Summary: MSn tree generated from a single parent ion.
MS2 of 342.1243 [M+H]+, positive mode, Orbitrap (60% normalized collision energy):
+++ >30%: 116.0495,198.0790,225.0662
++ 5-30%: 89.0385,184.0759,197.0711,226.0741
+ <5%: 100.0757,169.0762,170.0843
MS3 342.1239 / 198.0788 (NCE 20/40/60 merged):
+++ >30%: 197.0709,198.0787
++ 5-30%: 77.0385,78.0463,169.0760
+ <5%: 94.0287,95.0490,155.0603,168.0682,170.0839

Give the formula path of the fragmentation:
C21H16N3O2+, minus C9H6NO gives C12H10N2O+
- MolecularFormula: C21H15N3O2
- Structure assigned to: 4-{[8-methyl-5-oxopyrido[2,3-b][1,5]benzoxazepin-6(5H)-yl]methyl}benzonitrile
- Can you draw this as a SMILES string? Cc1ccc2c(c1)N(Cc1ccc(C#N)cc1)C(=O)c1cccnc1O2
